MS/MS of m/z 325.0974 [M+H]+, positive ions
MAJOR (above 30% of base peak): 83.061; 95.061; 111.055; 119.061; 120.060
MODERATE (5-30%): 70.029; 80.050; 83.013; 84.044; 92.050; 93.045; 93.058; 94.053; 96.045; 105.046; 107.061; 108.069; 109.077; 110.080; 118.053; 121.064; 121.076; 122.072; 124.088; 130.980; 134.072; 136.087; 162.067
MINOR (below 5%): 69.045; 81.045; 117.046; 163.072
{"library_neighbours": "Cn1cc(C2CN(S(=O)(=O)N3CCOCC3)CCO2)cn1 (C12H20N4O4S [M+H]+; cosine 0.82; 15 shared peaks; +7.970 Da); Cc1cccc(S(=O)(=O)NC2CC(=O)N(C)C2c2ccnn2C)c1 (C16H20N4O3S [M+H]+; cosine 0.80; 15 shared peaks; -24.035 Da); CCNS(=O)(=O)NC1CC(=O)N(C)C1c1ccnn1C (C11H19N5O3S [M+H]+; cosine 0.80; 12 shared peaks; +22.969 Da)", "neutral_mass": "324.0892", "formula": "C13H16N4O4S", "precursor_ion": "C13H17N4O4S+", "smiles": "CN1C(=O)CC(NS(=O)(=O)c2ccco2)C1c1ccnn1C", "instrument": "Bruker timsTOF Pro 2", "collision_energy": "60 eV", "ccs": "172.8"}
